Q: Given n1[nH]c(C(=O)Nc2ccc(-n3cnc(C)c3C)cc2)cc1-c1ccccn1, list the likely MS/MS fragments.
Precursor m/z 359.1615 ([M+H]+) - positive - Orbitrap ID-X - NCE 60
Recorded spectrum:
m/z               norm. int. [%]    label
-----------------------------------------------------
70.0649           51
89.0383           6
91.0540           3
116.0492          67
117.0571          6
119.0602          12
134.0599          9
145.0395          6
146.0712          6                 C8H8N3+
188.1182          77                C11H14N3+
190.0610          10
214.0976          100               C12H12N3O+
